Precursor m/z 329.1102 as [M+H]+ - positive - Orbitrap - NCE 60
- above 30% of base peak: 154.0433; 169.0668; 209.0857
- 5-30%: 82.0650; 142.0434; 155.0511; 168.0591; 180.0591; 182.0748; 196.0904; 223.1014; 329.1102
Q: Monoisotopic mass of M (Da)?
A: 328.1028
Q: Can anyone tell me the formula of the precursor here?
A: C13H21N4O2S2+
Q: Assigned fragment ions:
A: 209.0857 C9H13N4S+, 196.0904 C9H14N3S+, 182.0748 C8H12N3S+, 180.0591 C8H10N3S+, 169.0668 C7H11N3S+, 168.0591 C7H10N3S+, 155.0511 C6H9N3S+, 154.0433 C6H8N3S+
Q: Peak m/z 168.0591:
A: C7H10N3S+
Q: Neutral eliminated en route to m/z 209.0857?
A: C4H8O2S
Q: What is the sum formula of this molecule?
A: C13H20N4O2S2
Q: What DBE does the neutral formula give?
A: 6
Q: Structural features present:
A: sulfonamide; thioether; pyrimidine
Q: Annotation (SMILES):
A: CSc1nccc(N2CCCN(S(=O)(=O)C3CC3)CC2)n1
